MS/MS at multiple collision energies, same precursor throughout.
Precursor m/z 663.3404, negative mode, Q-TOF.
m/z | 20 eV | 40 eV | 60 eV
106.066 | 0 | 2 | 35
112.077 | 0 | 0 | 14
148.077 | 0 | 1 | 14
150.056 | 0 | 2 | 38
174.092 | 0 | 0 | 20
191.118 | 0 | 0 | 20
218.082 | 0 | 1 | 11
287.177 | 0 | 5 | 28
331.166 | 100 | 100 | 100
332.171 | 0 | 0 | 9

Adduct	[2M-H]-
Formula	C18H24N2O4
Smiles	Cc1ccc(C(=O)O)cc1NC(=O)CC(C)NC(=O)C1CCCC1
